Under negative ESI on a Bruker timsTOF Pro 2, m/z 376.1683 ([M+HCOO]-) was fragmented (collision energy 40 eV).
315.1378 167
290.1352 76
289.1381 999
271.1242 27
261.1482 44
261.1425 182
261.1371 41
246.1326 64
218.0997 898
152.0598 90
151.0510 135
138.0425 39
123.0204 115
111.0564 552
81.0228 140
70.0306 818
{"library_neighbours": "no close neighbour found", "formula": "C18H22FN3O2", "fragments": "289.1381 C16H18FN2O2-; 218.0997 C13H13FNO-; 151.0510 C7H7N2O2-; 123.0204 C5H3N2O2-; 111.0564 C5H7N2O-", "groups": "urea; benzene ring; aryl fluoride", "smiles": "Cc1noc(C)c1NC(=O)NC1(C(C)(C)c2ccc(F)cc2)CC1"}
